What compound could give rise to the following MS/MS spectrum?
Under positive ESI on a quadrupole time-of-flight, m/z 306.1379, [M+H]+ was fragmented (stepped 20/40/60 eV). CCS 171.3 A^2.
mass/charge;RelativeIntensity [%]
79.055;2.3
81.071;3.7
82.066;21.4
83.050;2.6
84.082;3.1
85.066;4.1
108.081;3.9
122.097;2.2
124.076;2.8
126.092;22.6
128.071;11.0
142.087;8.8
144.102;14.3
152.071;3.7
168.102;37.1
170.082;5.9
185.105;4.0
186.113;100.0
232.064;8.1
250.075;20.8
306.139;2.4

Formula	C13H23NO5S
Smiles	CC(C)(C)S(=O)(=O)CC(=O)N1CCC(CC(=O)O)CC1
